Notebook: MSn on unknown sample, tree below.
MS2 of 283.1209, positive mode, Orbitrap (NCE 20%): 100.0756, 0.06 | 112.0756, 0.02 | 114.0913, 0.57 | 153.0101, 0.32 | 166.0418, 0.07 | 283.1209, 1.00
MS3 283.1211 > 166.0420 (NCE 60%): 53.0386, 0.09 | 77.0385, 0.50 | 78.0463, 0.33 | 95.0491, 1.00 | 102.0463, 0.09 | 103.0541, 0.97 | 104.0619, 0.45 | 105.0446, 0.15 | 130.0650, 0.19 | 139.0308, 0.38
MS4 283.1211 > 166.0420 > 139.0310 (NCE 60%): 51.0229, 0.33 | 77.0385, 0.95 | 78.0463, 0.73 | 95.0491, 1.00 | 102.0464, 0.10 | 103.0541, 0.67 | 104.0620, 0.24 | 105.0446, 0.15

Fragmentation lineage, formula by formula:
C14H20ClN2O2+ -(C5H11NO2)-> C9H9ClN+ -(CHN)-> C8H8Cl+
{"adduct": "[M+H]+", "formula": "C14H19ClN2O2", "smiles": "c1cc(C)c(Cl)cc1C(=O)NCC1CN(C)CCO1", "name": "3-chloro-4-methyl-N-[(4-methylmorpholin-2-yl)methyl]benzamide"}
